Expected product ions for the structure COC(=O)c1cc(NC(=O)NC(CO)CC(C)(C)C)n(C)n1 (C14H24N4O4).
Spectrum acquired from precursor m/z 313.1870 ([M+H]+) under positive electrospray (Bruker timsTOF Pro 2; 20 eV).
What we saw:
strong (>30%): 281.161 150.030
medium (5-30%): 182.057 132.139 124.051 313.188 156.077 167.057
weak (<5%): 114.128 97.102 299.172
